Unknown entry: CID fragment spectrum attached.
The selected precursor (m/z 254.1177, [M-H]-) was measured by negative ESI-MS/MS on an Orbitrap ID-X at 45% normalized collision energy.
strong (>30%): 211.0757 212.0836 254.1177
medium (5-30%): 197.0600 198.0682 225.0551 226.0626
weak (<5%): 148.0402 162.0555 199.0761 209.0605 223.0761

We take [M-H]-, so the intact neutral weighs 254.1177 + 1.0073 = 255.1250 Da.
The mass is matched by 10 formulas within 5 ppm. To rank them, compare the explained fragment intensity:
C6H15F2N7O2 -2.2 ppm, 89%
C16H17NO2 -3.7 ppm, 89%
C7H19FN5O2P -4.2 ppm, 89%
C8H21N3O4S -1.2 ppm, 87%
C8H19ClFN5O -4.9 ppm, 86%
Tied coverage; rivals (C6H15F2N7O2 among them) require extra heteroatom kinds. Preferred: C16H17NO2, -3.7 ppm, RDBE 9.
With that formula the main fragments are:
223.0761 C15H11O2-, loss of CH5N
212.0836 C14H12O2-, loss of C2H4N
211.0757 C14H11O2-, loss of C2H5N
198.0682 C13H10O2-, loss of C3H6N
197.0600 C13H9O2-, loss of C3H7N
Fragment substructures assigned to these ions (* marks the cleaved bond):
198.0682 *c1cc(O)c(O)cc1C(*)c1ccccc1
197.0600 *c1cc(O)c(O)cc1C(*)c1ccccc1
What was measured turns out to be Oc1cc2c(cc1O)C(c1ccccc1)CNCC2, i.e. C16H17NO2.
